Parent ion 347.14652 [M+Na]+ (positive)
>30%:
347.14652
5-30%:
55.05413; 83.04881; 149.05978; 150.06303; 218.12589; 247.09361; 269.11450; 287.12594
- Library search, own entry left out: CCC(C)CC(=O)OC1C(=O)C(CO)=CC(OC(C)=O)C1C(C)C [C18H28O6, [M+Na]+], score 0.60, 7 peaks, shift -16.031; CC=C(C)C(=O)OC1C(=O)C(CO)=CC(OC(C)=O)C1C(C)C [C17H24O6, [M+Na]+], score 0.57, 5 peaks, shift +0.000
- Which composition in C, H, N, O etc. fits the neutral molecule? C17H24O6
- Main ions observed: 287.12594 C15H20NaO4+; 269.11450 C15H18NaO3+; 247.09361 C12H16NaO4+; 149.05978 C9H9O2+; 83.04881 C5H7O+; 55.05413 C4H7+
- Which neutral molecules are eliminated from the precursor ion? C2H4O2 (acetic acid) to 287.12594
- Structural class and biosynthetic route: Terpenoids; Sesquiterpenoids; Germacrane sesquiterpenoids
- Inferred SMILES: CC=C(C)C(=O)OC1C=C(CO)C(=O)C(OC(C)=O)C1C(C)C
- MS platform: Orbitrap ID-X
- Which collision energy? merged NCE 20/30/60
